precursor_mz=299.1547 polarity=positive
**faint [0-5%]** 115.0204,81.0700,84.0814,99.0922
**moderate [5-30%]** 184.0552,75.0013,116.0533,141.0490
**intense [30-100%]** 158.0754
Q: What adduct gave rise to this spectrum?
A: [M+H]+
Q: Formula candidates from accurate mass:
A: C21H18N2 (+1.4 ppm), C12H27ClN2O2S (-2.5 ppm), C13H22N4O2S (+3.6 ppm); 28 CHNOPSFCl formulas within 10 ppm
Q: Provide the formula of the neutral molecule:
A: C13H22N4O2S
Q: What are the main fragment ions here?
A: 184.0552 C7H10N3OS+, 158.0754 C6H12N3S+, 141.0490 C6H9N2S+
Q: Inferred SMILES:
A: CCCCc1nnc(NC(=O)NC2(CO)CCCC2)s1
Q: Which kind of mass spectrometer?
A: Bruker timsTOF Pro 2
Q: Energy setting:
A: 40 eV
Q: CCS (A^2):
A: 174.6
